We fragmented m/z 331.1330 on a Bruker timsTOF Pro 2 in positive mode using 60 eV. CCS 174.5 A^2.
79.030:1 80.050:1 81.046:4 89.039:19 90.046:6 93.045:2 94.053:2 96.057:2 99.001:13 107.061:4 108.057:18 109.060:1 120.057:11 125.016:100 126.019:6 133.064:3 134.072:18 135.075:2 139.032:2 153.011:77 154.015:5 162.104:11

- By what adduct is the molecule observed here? [M+H]+
- Neutral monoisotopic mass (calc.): 330.1247
- Candidate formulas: C9H21Cl2FN8 (+2.1 ppm), C17H19ClN4O (+3.0 ppm), C16H20F2O5 (-6.5 ppm), C13H23N4O2PS (-6.7 ppm); 64 CHNOPSFCl formulas within 10 ppm
- What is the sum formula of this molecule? C17H19ClN4O
- For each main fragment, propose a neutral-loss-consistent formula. 153.011 C8H6ClO+; 125.016 C7H6Cl+; 89.039 C7H5+; 81.046 C4H5N2+
- Assigned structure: Cc1ccc(C(=O)NC2CCCN(c3cccnn3)C2)c(Cl)c1
